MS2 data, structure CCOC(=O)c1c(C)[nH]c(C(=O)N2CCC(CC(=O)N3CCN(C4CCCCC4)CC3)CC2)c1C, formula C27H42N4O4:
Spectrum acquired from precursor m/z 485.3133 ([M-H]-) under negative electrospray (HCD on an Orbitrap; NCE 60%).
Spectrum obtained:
```
• 137.0712 → 25;
• 163.0868 → 53;
• 209.0919 → 30;
• 235.1076 → 100;
• 245.1285 → 39;
• 317.1496 → 95;
• 413.2917 → 35;
• 485.3144 → 30
```
